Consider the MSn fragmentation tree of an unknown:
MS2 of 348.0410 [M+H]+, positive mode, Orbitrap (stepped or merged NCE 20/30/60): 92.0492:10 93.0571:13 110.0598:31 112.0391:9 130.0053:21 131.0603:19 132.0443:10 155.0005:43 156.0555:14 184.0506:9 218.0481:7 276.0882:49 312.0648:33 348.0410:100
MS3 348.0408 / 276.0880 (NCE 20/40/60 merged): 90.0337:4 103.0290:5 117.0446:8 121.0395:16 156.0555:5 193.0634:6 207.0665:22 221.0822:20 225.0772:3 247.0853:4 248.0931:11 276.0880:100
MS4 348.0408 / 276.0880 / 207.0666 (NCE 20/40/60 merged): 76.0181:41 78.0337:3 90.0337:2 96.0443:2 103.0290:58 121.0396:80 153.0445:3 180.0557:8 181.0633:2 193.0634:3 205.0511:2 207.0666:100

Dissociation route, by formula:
C15H12Cl2N5O+, minus Cl2H2 gives C15H10N5O+
- Formula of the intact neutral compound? C15H11Cl2N5O
- Structure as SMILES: O=c1c(Cl)c(NCc2ccccn2)cnn1-c1cccc(Cl)n1
